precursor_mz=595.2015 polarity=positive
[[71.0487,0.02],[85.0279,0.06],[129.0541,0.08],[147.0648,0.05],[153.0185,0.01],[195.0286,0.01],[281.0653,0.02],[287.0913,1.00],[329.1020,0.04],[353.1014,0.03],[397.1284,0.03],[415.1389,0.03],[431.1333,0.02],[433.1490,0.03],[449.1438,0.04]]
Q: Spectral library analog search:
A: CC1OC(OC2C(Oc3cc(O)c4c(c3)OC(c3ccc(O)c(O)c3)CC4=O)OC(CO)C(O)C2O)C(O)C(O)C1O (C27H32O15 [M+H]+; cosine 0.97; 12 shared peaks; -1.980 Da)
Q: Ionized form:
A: [M+H]+
Q: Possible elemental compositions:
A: C39H28F2N2S (+0.2 ppm), C28H34O14 (-1.1 ppm), C36H27ClN6O (+1.2 ppm), C23H33F6N2O7P (+2.1 ppm), C27H38Cl2F6OS (+3.0 ppm); 396 CHNOPSFCl formulas within 5 ppm
Q: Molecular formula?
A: C28H34O14
Q: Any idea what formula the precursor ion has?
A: C28H35O14+
Q: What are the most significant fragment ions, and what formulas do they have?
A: 287.0913 C16H15O5+, 129.0541 C6H9O3+, 85.0279 C4H5O2+
Q: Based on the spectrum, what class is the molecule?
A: Phenylpropanoids and polyketides / Flavonoids
Q: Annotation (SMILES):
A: COc1ccc(C2CC(=O)c3c(O)cc(OC4OC(CO)C(O)C(O)C4OC4OC(C)C(O)C(O)C4O)cc3O2)cc1
Q: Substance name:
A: Poncirin
Q: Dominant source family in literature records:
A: Rutaceae
Q: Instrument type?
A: Orbitrap ID-X
Q: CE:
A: NCE 15
